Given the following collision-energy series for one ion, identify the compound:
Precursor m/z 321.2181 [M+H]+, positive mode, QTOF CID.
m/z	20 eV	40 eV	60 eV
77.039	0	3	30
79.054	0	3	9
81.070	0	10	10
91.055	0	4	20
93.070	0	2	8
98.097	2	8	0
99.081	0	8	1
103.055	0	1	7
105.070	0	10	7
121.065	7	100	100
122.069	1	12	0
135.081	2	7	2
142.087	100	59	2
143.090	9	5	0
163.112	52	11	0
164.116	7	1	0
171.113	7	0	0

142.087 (C7H12NO2+) is most intense at low collision energy but is overtaken by 121.065 (C8H9O+) at high collision energy.
Question: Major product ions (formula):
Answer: 163.112 C11H15O+, 142.087 C7H12NO2+, 121.065 C8H9O+, 91.055 C7H7+, 77.039 C6H5+
Question: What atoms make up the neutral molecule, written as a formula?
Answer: C18H28N2O3
Question: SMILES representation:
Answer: CCCOc1ccc(CNC(=O)N2CCC(CO)CC2)c(C)c1
